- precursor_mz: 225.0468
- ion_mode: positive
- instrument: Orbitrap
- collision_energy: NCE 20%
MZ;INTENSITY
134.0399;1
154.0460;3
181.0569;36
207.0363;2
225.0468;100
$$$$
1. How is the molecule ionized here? [M+H]+
2. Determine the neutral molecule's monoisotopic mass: 224.0397
3. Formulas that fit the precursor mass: C10H6F2N2O2 (-0.9 ppm), C5H7ClF2N6 (+2.9 ppm), C11H10FO2P (-3.2 ppm), C7H13ClN2O2S (+4.0 ppm), C12H10ClFO (-4.0 ppm); 9 CHNOPSFCl formulas within 5 ppm
4. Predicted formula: C10H6F2N2O2
5. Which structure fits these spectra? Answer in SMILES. Fc1cccc(F)c1-c1[nH]ncc1C(=O)O
6. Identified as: 3-(2,6-difluorophenyl)-1H-pyrazole-4-carboxylic acid
